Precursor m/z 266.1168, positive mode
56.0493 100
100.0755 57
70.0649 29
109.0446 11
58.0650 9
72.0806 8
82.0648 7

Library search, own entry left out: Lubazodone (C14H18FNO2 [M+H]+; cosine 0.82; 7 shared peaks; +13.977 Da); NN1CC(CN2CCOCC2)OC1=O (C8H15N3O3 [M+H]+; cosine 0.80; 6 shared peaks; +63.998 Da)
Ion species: [M]+
Elemental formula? C15H14N4O
Best-matching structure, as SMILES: Cn1ccc2cc(NC(=O)Nc3cccnc3)ccc21
Which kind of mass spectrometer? Orbitrap ID-X
Collision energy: 30% (normalized)
